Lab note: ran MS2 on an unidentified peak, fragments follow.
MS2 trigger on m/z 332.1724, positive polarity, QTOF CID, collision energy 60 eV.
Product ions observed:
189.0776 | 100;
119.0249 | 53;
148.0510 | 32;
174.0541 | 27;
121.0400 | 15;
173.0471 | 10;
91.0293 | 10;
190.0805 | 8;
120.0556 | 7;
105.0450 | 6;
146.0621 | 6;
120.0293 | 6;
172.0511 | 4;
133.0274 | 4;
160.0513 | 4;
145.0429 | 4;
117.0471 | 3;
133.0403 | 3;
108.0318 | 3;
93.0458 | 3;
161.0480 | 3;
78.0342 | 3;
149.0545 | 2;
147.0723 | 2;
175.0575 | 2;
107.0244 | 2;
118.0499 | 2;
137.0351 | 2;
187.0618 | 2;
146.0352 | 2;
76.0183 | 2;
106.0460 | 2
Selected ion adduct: [M+H]+
From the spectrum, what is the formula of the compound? C16H21N5O3
Give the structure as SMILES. Cc1nn(C)c2ncc(NC(=O)N3CCOC4(CCOC4)C3)cc12
